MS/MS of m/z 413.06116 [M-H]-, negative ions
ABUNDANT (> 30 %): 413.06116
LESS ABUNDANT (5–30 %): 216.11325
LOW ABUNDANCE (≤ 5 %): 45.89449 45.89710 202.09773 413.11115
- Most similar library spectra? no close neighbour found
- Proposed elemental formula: C19H19BrN4O2
- Which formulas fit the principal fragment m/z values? 216.11325 C12H14N3O-; 202.09773 C11H12N3O-
- What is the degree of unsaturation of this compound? 12
- Proposed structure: O=C(Cn1c(=O)n(C2CCCC2)c2ncccc21)Nc1ccc(Br)cc1
- Which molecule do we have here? N-(4-BROMOPHENYL)-2-{3-CYCLOPENTYL-2-OXO-1H,2H,3H-IMIDAZO[4,5-B]PYRIDIN-1-YL}ACETAMIDE
- Which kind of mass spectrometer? Orbitrap ID-X
- CE: NCE 20%
